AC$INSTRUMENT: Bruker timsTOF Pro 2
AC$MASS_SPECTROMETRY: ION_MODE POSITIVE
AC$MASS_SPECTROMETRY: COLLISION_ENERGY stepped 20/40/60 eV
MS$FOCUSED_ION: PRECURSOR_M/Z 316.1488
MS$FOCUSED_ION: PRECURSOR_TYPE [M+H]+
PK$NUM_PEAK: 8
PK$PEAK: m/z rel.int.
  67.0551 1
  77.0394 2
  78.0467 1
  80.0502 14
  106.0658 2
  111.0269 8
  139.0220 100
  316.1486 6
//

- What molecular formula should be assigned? C17H21N3OS
- Which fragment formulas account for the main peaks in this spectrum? 139.0220 C7H7OS+, 111.0269 C6H7S+, 80.0502 C5H6N+
- Sum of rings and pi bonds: 9
- 2D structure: c1(C(=O)N2CCN(Cc3ccncc3)CC2)cc(C)sc1C
- Structure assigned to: 1-(2,5-dimethylthiophene-3-carbonyl)-4-[(pyridin-4-yl)methyl]piperazine
